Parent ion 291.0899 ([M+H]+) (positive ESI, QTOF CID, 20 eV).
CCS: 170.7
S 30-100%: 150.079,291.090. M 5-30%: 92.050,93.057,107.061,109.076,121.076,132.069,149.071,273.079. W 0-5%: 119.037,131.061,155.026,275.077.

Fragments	273.079 C15H14ClN2O+; 150.079 C8H10N2O+; 149.071 C8H9N2O+; 132.069 C8H8N2+; 121.076 C7H9N2+; 109.076 C6H9N2+; 107.061 C6H7N2+; 92.050 C6H6N+
Neutral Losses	H2O (water) to 273.079
Formula	C15H15ClN2O2
Rdbe	9
Smiles	Cc1cc(Cl)ccc1OCC(=O)NCc1ccccn1
